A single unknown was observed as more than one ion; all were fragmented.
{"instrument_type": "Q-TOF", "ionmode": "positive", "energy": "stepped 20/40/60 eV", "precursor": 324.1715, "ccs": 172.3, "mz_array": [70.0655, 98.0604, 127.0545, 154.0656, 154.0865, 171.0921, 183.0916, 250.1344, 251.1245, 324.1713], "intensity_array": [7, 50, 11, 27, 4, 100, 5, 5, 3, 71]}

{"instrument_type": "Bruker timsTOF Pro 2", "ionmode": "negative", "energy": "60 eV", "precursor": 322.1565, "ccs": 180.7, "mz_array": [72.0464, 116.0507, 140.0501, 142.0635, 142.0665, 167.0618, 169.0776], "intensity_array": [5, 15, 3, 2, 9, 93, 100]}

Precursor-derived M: 323.1642 from 324.1715 as [M+H]+; 323.1638 from 322.1565 as [M-H]-.
- So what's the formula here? C19H21N3O2
- Peak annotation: from the [M+H]+ precursor, 250.1344 C16H16N3+; 171.0921 C11H11N2+; 154.0656 C11H8N+; 98.0604 C5H8NO+; 70.0655 C4H8N+
- Structure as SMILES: C(=O)(Nc1ncccc1-c1ccccc1)C1CCN(C(=O)CC)C1
